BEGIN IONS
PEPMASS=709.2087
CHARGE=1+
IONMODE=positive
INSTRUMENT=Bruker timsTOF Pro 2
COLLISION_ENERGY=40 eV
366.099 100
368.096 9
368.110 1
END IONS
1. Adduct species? [2M+Na]+
2. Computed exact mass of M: 343.1090
3. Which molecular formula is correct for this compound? C15H21NO6S
